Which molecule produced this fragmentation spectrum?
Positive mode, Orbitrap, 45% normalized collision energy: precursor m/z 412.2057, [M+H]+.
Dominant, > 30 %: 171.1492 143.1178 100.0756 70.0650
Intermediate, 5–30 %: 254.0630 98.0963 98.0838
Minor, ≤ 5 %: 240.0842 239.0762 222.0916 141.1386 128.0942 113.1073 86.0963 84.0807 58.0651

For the [M+H]+ case the neutral comes to 412.2057 - 1.0073 = 411.1984 Da.
Formula: C23H29N3O2S, +0.9 ppm, RDBE 11 (one of 44 candidates at 5 ppm).
Going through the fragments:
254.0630 C15H12NOS+, loss of C8H18N2O
239.0762 C15H13NS+, loss of C8H17N2O2
171.1492 C9H19N2O+, loss of C14H11NOS
143.1178 C7H15N2O+, loss of C16H15NOS
113.1073 C6H13N2+, loss of C17H17NO2S
100.0756 C5H10NO+, loss of C18H20N2OS
98.0963 C6H12N+, loss of C17H18N2O2S
98.0838 C5H10N2+, loss of C18H20NO2S
70.0650 C4H8N+, loss of C19H22N2O2S
Best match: Acetophenazine (C23H29N3O2S), SMILES CC(=O)c1ccc2c(c1)N(CCCN1CCN(CCO)CC1)c1ccccc1S2
What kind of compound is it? Organoheterocyclic compounds > Benzothiazines > Phenothiazines
